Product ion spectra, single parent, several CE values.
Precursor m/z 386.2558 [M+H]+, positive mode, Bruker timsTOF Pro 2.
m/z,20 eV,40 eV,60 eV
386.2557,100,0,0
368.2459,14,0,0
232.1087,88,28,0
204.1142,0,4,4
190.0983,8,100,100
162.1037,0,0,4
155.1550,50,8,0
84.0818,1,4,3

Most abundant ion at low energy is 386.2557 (C21H32N5O2+); at high energy it is 190.0983 (C10H12N3O+).
FORMULA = C21H31N5O2
SMILES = Cc1nn(C)c2[nH]c(=O)c(CCC(=O)N3CCC(CN4CCCC4)C3)c(C)c12
